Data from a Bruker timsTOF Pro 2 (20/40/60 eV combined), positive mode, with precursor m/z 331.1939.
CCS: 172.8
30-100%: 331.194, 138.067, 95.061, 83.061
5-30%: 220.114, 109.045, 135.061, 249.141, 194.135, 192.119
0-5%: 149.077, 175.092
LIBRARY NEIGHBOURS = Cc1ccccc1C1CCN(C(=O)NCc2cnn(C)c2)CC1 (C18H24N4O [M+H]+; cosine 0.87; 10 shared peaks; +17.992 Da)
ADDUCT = [M+H]+
FORMULA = C18H23FN4O
DIAGNOSTIC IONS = 109.045 = fluorobenzyl
SMILES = Cn1cc(CNC(=O)N2CCC(Cc3cccc(F)c3)CC2)cn1
